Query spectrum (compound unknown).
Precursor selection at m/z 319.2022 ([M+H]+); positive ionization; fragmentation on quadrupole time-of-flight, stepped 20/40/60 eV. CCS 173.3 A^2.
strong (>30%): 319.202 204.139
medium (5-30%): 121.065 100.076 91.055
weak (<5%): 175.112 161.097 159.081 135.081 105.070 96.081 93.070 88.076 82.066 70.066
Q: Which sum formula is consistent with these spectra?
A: C18H26N2O3
Q: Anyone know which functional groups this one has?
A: amide, methoxy, tertiary amine, benzene ring, morpholine, pyrrolidine
Q: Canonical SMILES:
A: COc1ccccc1CC1CCCN1CC(=O)N1CCOCC1
